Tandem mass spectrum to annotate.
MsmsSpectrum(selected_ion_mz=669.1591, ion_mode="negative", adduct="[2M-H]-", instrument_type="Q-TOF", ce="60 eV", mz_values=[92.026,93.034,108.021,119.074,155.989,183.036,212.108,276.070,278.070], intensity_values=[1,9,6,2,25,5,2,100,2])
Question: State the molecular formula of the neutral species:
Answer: C16H17NO5S
Question: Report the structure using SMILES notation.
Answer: Cc1ccc(NS(=O)(=O)c2ccc(OCC(=O)O)cc2)cc1C
